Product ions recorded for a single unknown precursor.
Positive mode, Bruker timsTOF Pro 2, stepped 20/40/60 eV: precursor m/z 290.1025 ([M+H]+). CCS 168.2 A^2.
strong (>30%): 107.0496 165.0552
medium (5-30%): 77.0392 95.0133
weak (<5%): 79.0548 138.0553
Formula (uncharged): C15H15NO5. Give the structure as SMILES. CN(Cc1ccc(OCC(=O)O)cc1)C(=O)c1ccco1.
